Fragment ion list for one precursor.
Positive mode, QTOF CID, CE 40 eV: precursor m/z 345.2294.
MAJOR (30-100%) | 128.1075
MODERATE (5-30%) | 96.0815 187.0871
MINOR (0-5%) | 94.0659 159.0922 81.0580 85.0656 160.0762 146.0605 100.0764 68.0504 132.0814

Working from [M+H]+: M = 345.2294 - 1.0073 = 344.2221 Da.
A 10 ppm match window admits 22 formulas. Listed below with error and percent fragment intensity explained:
C12H28N10S +0.6 ppm, 95%
C16H29FN4O3 -0.7 ppm, 87%
C19H28N4O2 +2.6 ppm, 100%
C14H29ClN8 +5.1 ppm, 94%
C14H26F2N8 -7.9 ppm, 92%
For C19H28N4O2, m/z 85.0656 corresponds to C5H9O+; C12H28N10S offers no such fragment.
In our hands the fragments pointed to C19H28N4O2: +2.6 ppm, RDBE 8.
Sub-formulas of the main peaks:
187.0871 C11H11N2O+, loss of C8H18N2O
159.0922 C10H11N2+, loss of C9H18N2O2
128.1075 C7H14NO+, loss of C12H15N3O
96.0815 C6H10N+, loss of C13H19N3O2
94.0659 C6H8N+, loss of C13H21N3O2
Substructures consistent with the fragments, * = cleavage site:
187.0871 *Cc1ccnn1-c1ccccc1OC
159.0922 *Cc1ccnn1-c1ccccc1*
128.1075 *CC1CC(OC)CN1C
96.0815 *CC1CC(*)CN1C
This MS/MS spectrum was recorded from COc1ccccc1-n1nccc1CN(C)CC1CC(OC)CN1C, which has the formula C19H28N4O2.
